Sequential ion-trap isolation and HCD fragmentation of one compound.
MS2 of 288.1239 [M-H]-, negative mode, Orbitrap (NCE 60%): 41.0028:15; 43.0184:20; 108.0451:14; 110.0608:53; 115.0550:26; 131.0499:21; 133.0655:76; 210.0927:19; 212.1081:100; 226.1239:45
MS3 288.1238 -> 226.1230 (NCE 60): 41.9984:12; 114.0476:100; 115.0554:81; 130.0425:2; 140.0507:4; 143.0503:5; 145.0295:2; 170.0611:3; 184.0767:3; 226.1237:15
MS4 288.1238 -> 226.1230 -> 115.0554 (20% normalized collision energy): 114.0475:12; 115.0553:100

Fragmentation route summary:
C16H18NO4- -(CH2O3)-> C15H16NO- -(C6H9NO)-> C9H7-
{"formula": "C16H19NO4", "smiles": "O=C(O)C1CCCCN1C(=O)c1cccc2c1COCC2"}
